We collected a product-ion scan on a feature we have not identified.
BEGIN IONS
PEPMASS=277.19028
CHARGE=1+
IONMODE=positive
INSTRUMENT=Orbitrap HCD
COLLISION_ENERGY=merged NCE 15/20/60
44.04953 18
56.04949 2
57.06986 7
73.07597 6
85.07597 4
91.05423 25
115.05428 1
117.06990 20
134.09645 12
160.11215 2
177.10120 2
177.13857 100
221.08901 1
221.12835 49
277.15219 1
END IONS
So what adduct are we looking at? [M+H]+. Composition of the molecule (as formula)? C16H24N2O2. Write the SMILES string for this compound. CC(C)(C)OC(=O)N1CCNCC1Cc1ccccc1. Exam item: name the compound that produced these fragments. (S)-1-Boc-2-benzylpiperazine.
